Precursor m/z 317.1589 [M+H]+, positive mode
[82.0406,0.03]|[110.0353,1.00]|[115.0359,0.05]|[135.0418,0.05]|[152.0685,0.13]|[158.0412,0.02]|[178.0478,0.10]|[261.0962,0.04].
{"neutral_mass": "316.1511", "candidate_formulas": "C14H19F3N4O (+1.7 ppm), C11H21ClN8O (-3.4 ppm), C12H24F3N2O2P (-3.6 ppm); 38 CHNOPSFCl formulas within 10 ppm", "formula": "C14H19F3N4O", "fragments": "261.0962 C10H12F3N4O+, 178.0478 C7H7F3NO+, 152.0685 C6H9F3N+, 135.0418 C6H6F3+, 115.0359 C6H5F2+, 110.0353 C4H4N3O+", "neutral_losses": "C4H8 (butene) to 261.0962", "smiles": "CC(C)(C)n1cc(NC(=O)N2CC=C(C(F)(F)F)CC2)cn1", "instrument": "Bruker timsTOF Pro 2", "collision_energy": "40 eV", "ccs": "180.5"}
